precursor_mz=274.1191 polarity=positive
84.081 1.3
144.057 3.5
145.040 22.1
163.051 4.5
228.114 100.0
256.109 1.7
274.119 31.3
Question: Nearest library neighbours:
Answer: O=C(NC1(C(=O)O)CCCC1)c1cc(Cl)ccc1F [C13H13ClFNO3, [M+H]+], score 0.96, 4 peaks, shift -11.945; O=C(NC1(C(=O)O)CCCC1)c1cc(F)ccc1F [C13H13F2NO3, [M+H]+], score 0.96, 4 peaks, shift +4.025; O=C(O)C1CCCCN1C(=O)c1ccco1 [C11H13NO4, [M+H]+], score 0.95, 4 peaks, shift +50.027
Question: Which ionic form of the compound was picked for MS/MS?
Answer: [M+H]+
Question: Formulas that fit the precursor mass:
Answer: C14H15N3O3 (+1.8 ppm), C10H19F3NO2P (+4.7 ppm), C9H15F4N3O2 (+6.5 ppm), C7H20FN5OS2 (+9.1 ppm); 25 CHNOPSFCl formulas within 10 ppm
Question: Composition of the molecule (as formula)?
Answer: C14H15N3O3
Question: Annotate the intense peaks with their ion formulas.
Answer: 228.114 C13H14N3O+; 145.040 C8H5N2O+; 144.057 C8H6N3+
Question: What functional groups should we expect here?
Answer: carboxylic acid; amide; pyridine; imidazole
Question: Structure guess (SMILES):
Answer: O=C(NC1(C(=O)O)CCCC1)c1cn2ccccc2n1
Question: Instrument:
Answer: Bruker timsTOF Pro 2
Question: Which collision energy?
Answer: 20 eV
Question: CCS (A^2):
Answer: 165.0
